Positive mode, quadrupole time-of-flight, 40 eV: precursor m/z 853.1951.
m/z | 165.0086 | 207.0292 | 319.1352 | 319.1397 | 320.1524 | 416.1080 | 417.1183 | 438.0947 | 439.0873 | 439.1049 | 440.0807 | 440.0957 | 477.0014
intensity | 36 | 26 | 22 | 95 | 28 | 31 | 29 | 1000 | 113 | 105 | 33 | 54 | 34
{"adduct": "[2M+Na]+", "formula": "C20H21N3O3S2", "precursor_ion": "C40H42N6NaO6S4+", "smiles": "O=C(NCCCO)c1ccc(CSc2nc3sc4c(c3c(=O)[nH]2)CCC4)cc1"}
